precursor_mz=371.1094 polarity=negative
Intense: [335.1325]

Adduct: [M+Cl]-
Formula: C16H18F2N4O2
Fragments: 335.1325 C16H17F2N4O2-
Rdbe: 9
Smiles: C(F)(F)COc1ccc(C(=O)Nc2cc(C3CCCC3)[nH]n2)cn1
Instrument: Orbitrap ID-X
Collision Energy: NCE 20
